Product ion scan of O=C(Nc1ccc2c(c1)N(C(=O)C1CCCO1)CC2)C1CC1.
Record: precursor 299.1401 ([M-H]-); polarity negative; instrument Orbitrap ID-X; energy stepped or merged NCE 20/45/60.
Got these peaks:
mz: 131.0604; RelativeIntensity: 4; ann: C8H7N2-
mz: 133.0761; RelativeIntensity: 28; ann: C8H9N2-
mz: 159.0553; RelativeIntensity: 3; ann: C9H7N2O-
mz: 199.0863; RelativeIntensity: 25; ann: C12H11N2O-
mz: 200.0946; RelativeIntensity: 4; ann: C12H12N2O-
mz: 201.1023; RelativeIntensity: 41; ann: C12H13N2O-
mz: 231.1132; RelativeIntensity: 11; ann: C13H15N2O2-
mz: 299.1388; RelativeIntensity: 100; ann: C17H19N2O3-
